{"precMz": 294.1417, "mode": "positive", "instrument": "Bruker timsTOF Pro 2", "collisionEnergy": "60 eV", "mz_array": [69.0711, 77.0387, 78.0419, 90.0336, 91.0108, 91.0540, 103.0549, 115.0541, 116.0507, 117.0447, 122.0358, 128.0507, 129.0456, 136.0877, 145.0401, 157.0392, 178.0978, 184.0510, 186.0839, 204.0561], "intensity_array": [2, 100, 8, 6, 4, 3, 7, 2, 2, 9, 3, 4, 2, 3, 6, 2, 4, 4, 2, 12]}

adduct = [M+H]+
formula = C15H17F2N3O
rdbe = 8
smiles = CC1(C)CCc2nnc(C(F)(F)Oc3ccccc3)n2C1
name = 3-[difluoro(phenoxy)methyl]-6,6-dimethyl-5H,6H,7H,8H-[1,2,4]triazolo[4,3-a]pyridine
